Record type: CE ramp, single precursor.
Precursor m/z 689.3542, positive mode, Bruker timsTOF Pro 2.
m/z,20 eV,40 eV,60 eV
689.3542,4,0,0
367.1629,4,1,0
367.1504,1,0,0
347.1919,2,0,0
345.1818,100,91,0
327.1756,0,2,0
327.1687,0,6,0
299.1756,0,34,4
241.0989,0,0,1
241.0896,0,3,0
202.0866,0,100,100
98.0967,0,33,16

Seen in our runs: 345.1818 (C19H25N2O4+) tops the low-energy scan, 202.0866 (C12H12NO2+) tops the high-energy scan.
{"adduct": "[2M+H]+", "fragments": "345.1818 C19H25N2O4+, 299.1756 C18H23N2O2+, 202.0866 C12H12NO2+, 98.0967 C6H12N+", "formula": "C19H24N2O4", "smiles": "O=C(NC1(C(=O)O)CCCCC1)c1ccc(CN2CCCC2=O)cc1"}
